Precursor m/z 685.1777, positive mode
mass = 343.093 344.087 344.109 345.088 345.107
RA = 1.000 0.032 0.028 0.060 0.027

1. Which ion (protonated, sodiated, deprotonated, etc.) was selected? [2M+H]+
2. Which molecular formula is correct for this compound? C18H18N2OS2
3. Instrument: Bruker timsTOF Pro 2
4. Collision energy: 20 eV
5. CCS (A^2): 248.9
